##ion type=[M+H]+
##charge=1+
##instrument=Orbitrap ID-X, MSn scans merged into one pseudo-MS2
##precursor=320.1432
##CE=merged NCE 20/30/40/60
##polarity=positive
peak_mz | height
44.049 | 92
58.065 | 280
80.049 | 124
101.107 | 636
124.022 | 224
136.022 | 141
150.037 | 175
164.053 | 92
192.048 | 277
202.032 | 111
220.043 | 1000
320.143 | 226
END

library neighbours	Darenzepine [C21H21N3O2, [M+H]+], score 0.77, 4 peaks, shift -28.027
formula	C16H21N3O2S
fragments	220.043 C11H10NO2S+; 192.048 C10H10NOS+; 124.022 C6H6NS+; 101.107 C5H13N2+; 58.065 C3H8N+
smiles	CN1CCN(C(=O)CC2CSc3ccccc3NC2=O)CC1
name	3-[2-(4-methyl-1-piperazinyl)-2-oxoethyl]-2,3-dihydro-1,5-benzothiazepin-4(5H)-one
